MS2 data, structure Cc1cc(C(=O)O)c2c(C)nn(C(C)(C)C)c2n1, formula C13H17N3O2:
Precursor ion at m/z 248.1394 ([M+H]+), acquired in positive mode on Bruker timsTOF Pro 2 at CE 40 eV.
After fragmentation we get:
x <- c(92.0493, 107.0604, 120.0811, 136.0762, 146.0721, 148.0872, 192.0775)
rel_int <- c(5, 7, 19, 22, 5, 7, 100)
ion <- c(NA, NA, NA, NA, "C8H8N3+", "C8H10N3+", "C9H10N3O2+")
